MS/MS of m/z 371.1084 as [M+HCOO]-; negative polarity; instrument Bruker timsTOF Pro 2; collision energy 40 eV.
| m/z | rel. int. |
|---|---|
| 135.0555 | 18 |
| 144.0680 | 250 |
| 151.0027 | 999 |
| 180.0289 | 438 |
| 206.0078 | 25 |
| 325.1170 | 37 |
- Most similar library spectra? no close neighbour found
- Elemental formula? C15H19FN2O3S
- What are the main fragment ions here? 180.0289 C9H7FNS-; 151.0027 C8H4FS-; 144.0680 C6H10NO3-
- Structure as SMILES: c1cc2sc(CNC(=O)NC(CO)CCOC)cc2cc1F
- Name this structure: 1-[(5-fluoro-1-benzothiophen-2-yl)methyl]-3-(1-hydroxy-4-methoxybutan-2-yl)urea
